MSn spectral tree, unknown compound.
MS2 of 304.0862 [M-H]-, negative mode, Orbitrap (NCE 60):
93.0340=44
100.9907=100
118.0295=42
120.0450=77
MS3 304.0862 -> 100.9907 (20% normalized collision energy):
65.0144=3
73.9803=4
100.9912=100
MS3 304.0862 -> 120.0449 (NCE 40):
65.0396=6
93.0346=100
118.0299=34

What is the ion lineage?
C15H15ClN3O2- -(C12H13NO2)-> C3H2ClN2-
C15H15ClN3O2- -(C8H9ClN2O)-> C7H6NO-
Q: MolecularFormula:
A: C15H16ClN3O2
Q: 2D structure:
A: CC(C(=O)NC1CCOc2ccccc21)n1cc(Cl)cn1
